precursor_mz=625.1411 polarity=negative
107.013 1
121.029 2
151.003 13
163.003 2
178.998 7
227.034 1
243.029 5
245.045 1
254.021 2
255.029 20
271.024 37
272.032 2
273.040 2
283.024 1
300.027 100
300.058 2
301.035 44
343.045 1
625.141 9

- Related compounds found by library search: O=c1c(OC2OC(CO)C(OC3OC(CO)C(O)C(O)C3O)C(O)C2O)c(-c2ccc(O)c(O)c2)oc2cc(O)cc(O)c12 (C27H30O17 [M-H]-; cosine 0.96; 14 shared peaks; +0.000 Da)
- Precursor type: [M-H]-
- Candidate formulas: C27H30O17 (+0.1 ppm), C25H36Cl2F4O7S (-1.8 ppm), C23H30Cl2F6N4O5 (-2.2 ppm), C22H31Cl2F2N8O5P (-2.6 ppm), C20H32ClF4N6O6PS (+2.8 ppm); 560 CHNOPSFCl formulas within 5 ppm
- Which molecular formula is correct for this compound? C27H30O17
- Determine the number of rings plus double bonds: 13
- Compound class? Phenylpropanoids and polyketides / Flavonoids
- Does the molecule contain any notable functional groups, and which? phenol, alcohol, glycoside, benzene ring
- Can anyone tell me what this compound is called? Quercetin 3-gentiobioside
- Suggested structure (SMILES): c1c(-c2oc3cc(O)cc(O)c3c(=O)c2OC2OC(COC3OC(CO)C(O)C(O)C3O)C(O)C(O)C2O)ccc(O)c1O
- Producer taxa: Vicia faba, Vachellia tortilis and others
- Instrument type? Orbitrap ID-X
- Which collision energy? stepped or merged NCE 20/45/60
